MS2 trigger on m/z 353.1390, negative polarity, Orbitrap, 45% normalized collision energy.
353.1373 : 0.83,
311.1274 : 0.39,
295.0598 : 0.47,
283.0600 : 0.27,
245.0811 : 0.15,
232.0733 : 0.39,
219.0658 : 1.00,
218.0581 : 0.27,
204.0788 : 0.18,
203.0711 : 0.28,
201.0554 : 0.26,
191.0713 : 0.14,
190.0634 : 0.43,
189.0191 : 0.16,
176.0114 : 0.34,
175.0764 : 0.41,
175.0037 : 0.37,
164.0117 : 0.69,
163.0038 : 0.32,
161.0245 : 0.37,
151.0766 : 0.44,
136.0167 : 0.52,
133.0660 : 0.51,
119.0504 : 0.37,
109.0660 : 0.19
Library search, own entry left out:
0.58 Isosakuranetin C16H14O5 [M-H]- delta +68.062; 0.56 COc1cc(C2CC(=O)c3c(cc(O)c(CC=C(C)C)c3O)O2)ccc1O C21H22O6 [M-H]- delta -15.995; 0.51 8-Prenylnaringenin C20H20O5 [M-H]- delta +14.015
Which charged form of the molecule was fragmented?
[M-H]-
Composition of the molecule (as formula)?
C21H22O5
For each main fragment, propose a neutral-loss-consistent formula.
232.0733 C13H12O4-, 219.0658 C12H11O4-, 190.0634 C11H10O3-, 175.0764 C11H11O2-, 164.0117 C8H4O4-, 151.0766 C9H11O2-, 136.0167 C7H4O3-, 133.0660 C9H9O-
Which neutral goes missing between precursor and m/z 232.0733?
C8H9O
Equivalents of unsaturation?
11
In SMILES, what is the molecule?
COc1ccc(C2CC(=O)c3c(cc(O)c(CC=C(C)C)c3O)O2)cc1
